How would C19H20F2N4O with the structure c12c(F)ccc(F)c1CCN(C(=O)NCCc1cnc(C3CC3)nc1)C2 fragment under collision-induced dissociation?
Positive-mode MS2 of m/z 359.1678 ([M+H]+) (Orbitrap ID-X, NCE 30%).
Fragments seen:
142.123 5
147.092 28
170.077 44
190.097 100
192.113 3
196.057 3
359.167 15
